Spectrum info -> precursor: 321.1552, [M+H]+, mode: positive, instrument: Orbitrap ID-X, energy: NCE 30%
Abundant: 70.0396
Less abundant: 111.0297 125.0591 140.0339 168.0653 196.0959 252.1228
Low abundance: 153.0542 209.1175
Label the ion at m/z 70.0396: C2H4N3+. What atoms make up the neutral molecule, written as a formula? C15H20N4O4. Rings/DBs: 8. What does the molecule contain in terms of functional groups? amide, benzene ring. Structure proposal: CCOc1cc(C(=O)Nn2cnnc2)cc(OCC)c1OCC.
